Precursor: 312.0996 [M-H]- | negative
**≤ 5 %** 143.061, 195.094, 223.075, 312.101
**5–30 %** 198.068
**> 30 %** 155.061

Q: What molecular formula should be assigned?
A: C16H15N3O4
Q: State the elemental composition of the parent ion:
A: C16H14N3O4-
Q: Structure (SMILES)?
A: O=C(NC1CCOC1C(=O)O)c1cnc(-c2ccccc2)nc1
Q: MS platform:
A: Bruker timsTOF Pro 2
Q: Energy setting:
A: 40 eV
Q: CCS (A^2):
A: 178.1
